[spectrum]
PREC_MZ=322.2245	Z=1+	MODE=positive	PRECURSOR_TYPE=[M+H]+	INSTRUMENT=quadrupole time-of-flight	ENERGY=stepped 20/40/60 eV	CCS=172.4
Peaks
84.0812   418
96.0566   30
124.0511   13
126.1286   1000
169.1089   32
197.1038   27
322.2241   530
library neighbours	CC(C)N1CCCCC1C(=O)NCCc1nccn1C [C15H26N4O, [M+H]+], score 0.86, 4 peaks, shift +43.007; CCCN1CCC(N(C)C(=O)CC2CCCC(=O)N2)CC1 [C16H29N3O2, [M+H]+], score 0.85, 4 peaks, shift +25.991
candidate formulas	C13H28FN5O3 (-1.2 ppm), C16H27N5O2 (+2.3 ppm), C14H32N3O3P (-2.8 ppm), C15H32ClN3O2 (-3.4 ppm); 10 CHNOPSFCl formulas within 10 ppm
formula	C16H27N5O2
fragments	169.1089 C7H13N4O+, 126.1286 C8H16N+, 96.0566 C4H6N3+, 84.0812 C5H10N+
smiles	CCNC(=O)Cn1ccc(NC(=O)C2CCCCN2C(C)C)n1
